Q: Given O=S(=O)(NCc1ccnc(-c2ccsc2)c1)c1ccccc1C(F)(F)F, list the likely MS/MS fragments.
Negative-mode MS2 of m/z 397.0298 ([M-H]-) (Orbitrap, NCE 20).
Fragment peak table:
64.9695 806
293.0538 75
333.0666 76
397.0282 999
